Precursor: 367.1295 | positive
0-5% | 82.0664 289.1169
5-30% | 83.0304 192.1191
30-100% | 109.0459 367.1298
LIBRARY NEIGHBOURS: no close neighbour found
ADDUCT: [M+H]+
FORMULA: C18H20F2N2O2S
SMILES: O=S(=O)(NC1CCN(Cc2ccc(F)cc2)CC1)c1ccc(F)cc1
INSTRUMENT: Bruker timsTOF Pro 2
COLLISION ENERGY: 20/40/60 eV combined
CCS: 181.8
